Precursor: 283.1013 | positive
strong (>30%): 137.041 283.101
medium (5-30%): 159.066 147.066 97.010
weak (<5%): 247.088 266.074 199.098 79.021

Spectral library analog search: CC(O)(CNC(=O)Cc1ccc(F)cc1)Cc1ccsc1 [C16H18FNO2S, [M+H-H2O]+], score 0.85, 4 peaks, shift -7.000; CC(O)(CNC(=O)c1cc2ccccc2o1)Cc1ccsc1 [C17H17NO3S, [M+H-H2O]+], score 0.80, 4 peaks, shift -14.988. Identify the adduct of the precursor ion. [M+H-H2O]+. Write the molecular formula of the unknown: C15H16N4OS. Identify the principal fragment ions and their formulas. 266.074 C15H12N3S+; 159.066 C8H7N4+; 147.066 C7H7N4+; 137.041 C8H9S+; 97.010 C5H5S+. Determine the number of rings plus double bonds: 10. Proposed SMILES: CC(O)(CNc1ncnc2cnccc12)Cc1ccsc1. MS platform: Orbitrap ID-X. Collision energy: NCE 20.
